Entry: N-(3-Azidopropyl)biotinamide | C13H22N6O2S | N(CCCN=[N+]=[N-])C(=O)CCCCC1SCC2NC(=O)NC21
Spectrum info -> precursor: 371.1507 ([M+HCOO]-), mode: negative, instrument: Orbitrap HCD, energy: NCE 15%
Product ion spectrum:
42.0093 2 N3-
44.9977 22
279.1563 8 C12H19N6O2-
325.1436 100 C13H21N6O2S-
